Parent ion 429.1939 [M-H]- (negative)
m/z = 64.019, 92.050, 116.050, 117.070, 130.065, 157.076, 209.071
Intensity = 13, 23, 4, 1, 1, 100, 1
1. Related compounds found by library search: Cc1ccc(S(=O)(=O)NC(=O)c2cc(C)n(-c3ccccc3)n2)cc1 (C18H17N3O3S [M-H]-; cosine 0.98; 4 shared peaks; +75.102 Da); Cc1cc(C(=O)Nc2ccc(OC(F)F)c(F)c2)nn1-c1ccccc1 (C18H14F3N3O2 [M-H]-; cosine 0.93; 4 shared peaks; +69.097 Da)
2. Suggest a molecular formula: C25H26N4O3
3. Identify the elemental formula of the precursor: C25H25N4O3-
4. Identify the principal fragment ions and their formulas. 116.050 C8H6N-; 64.019 C4H2N-
5. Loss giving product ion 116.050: C17H19N3O3
6. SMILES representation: OC(=C1C(=O)C(=O)N(CCN(C)C)C1c1ccccc1)c1cnn(-c2ccccc2)c1C
7. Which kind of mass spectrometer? Orbitrap ID-X
8. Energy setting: NCE 60
